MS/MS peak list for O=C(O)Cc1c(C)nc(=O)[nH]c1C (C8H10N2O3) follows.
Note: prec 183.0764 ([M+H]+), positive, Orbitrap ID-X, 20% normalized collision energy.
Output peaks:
183.076:100[C8H11N2O3+] 137.071:12[C7H9N2O+] 112.075:3 165.066:2[C8H9N2O2+]
